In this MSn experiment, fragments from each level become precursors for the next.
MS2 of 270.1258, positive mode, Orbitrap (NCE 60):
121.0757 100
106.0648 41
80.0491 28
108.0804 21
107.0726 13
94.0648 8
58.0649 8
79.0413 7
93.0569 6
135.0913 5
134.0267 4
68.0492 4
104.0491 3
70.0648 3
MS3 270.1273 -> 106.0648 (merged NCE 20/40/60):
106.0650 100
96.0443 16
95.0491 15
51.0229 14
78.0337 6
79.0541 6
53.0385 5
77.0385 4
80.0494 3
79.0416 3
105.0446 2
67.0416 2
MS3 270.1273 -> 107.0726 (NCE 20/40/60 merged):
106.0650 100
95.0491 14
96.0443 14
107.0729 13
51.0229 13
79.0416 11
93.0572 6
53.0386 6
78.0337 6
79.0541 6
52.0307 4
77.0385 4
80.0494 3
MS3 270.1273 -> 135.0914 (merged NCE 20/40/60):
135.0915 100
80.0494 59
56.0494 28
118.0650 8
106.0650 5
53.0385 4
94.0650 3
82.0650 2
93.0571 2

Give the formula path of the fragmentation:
C12H20N3O2S+ -(C5H12N2O2S)-> C7H8N+
C12H20N3O2S+ -(C5H11N2O2S)-> C7H9N+
C12H20N3O2S+ -(C4H9NO2S)-> C8H11N2+
adduct: [M+H]+
formula: C12H19N3O2S
smiles: c1ccc(C(C)N(C)S(=O)(=O)N2CCCC2)cn1
